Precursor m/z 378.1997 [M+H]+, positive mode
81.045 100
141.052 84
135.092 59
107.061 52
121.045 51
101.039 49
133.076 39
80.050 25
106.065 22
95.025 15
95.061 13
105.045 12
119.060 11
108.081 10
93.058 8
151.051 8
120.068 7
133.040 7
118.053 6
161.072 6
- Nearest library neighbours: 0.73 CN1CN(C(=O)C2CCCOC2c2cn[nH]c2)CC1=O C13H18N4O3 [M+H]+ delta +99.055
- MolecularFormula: C20H25F2N3O2
- Candidate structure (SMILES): CC(NC(=O)C1CCCOC1c1ccnn1C(C)C)c1ccc(F)cc1F
- Which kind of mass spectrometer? Bruker timsTOF Pro 2
- Which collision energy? 60 eV
- Collision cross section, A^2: 189.7
